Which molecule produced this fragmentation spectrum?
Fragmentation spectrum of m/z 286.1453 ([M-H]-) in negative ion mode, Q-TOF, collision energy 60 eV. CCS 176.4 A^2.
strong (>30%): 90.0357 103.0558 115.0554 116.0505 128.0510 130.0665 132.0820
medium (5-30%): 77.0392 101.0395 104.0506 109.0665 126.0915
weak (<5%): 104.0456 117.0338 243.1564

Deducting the [M-H]- adduct from the precursor gives 286.1453 + 1.0073 = 287.1526 Da.
10 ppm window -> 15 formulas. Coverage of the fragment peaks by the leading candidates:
C10H21N7OS -0.9 ppm, 81%
C17H21NO3 +1.5 ppm, 99%
C11H22N5O2P +5.1 ppm, 81%
C15H18FN5 -7.1 ppm, 94%
Note: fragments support C17H21NO3 best. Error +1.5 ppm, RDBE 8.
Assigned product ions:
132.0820 C9H10N-, loss of C8H10O3
130.0665 C9H8N-, loss of C8H12O3
128.0510 C9H6N-, loss of C8H14O3
116.0505 C8H6N-, loss of C9H14O3
115.0554 C9H7-, loss of C8H13NO3
103.0558 C8H7-, loss of C9H13NO3
90.0357 C6H4N-, loss of C11H16O3
Match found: C17H21NO3 / c1ccc2c(c1C(=O)O)CCCN2C(=O)CC1CCCC1
